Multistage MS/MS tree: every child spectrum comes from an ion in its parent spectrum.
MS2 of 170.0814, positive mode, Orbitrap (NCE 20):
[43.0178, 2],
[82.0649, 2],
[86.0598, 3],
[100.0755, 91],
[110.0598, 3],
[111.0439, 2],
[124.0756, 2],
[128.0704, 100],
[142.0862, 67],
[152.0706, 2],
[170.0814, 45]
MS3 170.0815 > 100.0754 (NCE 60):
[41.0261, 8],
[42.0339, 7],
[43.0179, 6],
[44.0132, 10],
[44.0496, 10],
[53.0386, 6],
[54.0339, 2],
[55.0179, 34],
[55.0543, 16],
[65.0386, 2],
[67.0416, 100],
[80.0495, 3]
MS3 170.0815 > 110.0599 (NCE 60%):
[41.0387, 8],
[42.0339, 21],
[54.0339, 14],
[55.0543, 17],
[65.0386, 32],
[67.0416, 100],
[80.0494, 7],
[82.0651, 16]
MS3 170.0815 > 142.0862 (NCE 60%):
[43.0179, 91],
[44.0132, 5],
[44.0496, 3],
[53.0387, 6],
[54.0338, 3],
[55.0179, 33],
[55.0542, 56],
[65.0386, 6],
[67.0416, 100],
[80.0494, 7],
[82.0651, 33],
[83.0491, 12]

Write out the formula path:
C8H12NO3+ -(C3H2O2)-> C5H10NO+
C8H12NO3+ -(C2H4O2)-> C6H8NO+
C8H12NO3+ -(CO)-> C7H12NO2+
Question: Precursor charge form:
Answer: [M+H-H2O]+
Question: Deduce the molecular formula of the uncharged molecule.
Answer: C8H13NO4
Question: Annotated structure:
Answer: CC(=O)NC(C)C(=O)CCC(=O)O
Question: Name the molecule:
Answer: Alaremycin 2
